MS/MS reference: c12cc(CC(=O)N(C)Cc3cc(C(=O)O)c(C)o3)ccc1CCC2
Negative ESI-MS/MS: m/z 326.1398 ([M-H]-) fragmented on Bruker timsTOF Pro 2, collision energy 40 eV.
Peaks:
<pre>
peak 124.077 / 999
peak 228.103 / 274
peak 213.079 / 101
peak 157.066 / 61
peak 93.035 / 30
</pre>
CCS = 178.7
